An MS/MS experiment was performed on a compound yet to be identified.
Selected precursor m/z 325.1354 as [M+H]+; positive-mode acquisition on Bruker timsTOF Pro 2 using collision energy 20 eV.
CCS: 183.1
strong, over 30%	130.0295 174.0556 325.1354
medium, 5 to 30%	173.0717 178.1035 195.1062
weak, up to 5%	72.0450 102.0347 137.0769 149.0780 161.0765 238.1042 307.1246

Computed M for [M+H]+: 325.1354 - 1.0073 = 324.1281
Accurate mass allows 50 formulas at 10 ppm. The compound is C19H17FN2O2 (+2.2 ppm, 12 rings plus double bonds).
Fragment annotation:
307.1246 C19H16FN2O+, loss of water (H2O)
238.1042 C16H13FN+, loss of C3H5NO2
195.1062 C11H14FNO+, loss of C8H4NO
178.1035 C11H13FN+, loss of C8H5NO2
174.0556 C10H8NO2+, loss of C9H10FN
161.0765 C11H10F+, loss of C8H8N2O2
72.0450 C3H6NO+, loss of C16H12FNO
Observed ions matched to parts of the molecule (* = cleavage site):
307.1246 *CCN(CC(*)c1ccc(F)c(C)c1)C(=O)c1cccc(C#N)c1
195.1062 *N1CCOC(c2ccc(F)c(C)c2)C1
Structure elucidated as C1(c2ccc(F)c(C)c2)CN(C(=O)c2cccc(C#N)c2)CCO1; its formula is C19H17FN2O2.
